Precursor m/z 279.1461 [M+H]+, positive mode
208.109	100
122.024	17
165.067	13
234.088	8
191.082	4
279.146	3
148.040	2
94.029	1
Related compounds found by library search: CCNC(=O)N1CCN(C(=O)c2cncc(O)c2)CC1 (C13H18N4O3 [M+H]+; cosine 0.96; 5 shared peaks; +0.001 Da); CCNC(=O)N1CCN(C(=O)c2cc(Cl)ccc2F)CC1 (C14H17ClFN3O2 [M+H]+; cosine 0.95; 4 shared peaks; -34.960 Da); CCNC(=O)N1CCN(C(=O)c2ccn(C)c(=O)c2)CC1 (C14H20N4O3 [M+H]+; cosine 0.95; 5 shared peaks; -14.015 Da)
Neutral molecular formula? C13H18N4O3
Give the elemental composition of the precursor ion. C13H19N4O3+
Exercise: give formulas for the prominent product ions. 234.088 C11H12N3O3+, 208.109 C10H14N3O2+, 191.082 C10H11N2O2+, 165.067 C8H9N2O2+, 122.024 C6H4NO2+
Neutral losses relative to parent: C2H7N (dimethylamine or ethylamine) to 234.088
Annotated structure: CCNC(=O)N1CCN(C(=O)c2cc[nH]c(=O)c2)CC1
Which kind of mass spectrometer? Bruker timsTOF Pro 2
Collision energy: 20 eV
Collision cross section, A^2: 164.6
